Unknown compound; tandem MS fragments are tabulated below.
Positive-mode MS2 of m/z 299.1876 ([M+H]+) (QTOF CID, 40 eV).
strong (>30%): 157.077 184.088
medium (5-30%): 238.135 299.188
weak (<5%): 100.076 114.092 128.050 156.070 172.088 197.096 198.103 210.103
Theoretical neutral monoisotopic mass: 298.1794. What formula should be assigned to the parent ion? C17H23N4O+. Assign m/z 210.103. C13H12N3+. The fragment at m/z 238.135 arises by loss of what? C2H7NO. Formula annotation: C17H22N4O. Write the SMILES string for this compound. C(CO)NC1CCN(c2cc(-c3ccccc3)ncn2)CC1.
